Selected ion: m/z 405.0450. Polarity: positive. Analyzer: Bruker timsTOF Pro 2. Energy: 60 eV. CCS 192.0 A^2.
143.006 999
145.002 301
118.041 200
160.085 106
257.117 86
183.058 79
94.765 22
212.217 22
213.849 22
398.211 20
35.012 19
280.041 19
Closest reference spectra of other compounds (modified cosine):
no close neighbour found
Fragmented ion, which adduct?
[M+Na]+
If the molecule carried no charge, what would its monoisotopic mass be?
382.0554
Q: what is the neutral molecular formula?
C17H16ClFN2O3S
What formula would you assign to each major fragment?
143.006 C7H5ClF+
Propose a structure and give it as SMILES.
c1c(Cl)ccc(F)c1CS(=O)(=O)NCCN1C(=O)Cc2ccccc21
